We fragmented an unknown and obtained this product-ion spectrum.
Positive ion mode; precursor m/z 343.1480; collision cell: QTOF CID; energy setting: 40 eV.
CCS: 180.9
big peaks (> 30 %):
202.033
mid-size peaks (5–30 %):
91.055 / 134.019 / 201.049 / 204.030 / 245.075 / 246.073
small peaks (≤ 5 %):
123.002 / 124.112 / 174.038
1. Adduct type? [M+H]+
2. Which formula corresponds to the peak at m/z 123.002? C5H3N2S+
3. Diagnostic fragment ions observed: 91.055 = benzyl/tropylium
4. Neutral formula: C19H22N2O2S
5. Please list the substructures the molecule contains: amide; benzene ring; morpholine; thiazole
6. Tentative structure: C12CCCCC1N(C(=O)c1csc(Cc3ccccc3)n1)CCO2
